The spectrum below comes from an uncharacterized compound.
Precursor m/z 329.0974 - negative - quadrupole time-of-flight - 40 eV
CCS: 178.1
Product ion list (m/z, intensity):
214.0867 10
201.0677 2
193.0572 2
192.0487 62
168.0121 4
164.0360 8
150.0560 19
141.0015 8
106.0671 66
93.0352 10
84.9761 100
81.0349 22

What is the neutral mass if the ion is [M-H]-? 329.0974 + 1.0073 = 330.1047 Da.
Taking C17H18N2O3S from the 75 candidates at 10 ppm (+2.6 ppm error, RDBE 10).
Explaining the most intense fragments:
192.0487 C10H10NOS-, loss of C7H7NO2
168.0121 C7H6NO2S-, loss of C10H11NO
164.0360 C8H6NO3-, loss of C9H11NS
150.0560 C8H8NO2-, loss of C9H9NOS
106.0671 C7H8N-, loss of C10H9NO3S
93.0352 C6H5O-, loss of C11H12N2O2S
84.9761 C3HOS-, loss of C14H16N2O2
81.0349 C5H5O-, loss of C12H12N2O2S
Substructure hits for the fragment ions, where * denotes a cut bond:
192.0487 *SCC(*)C(=O)Nc1cccc(C)c1
168.0121 *SCN(*)C(=O)c1occc1C
106.0671 *Nc1cccc(C)c1
81.0349 *c1occc1C
Record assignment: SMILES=C1(C(=O)Nc2cccc(C)c2)CSCN1C(=O)c1occc1C; formula=C17H18N2O3S
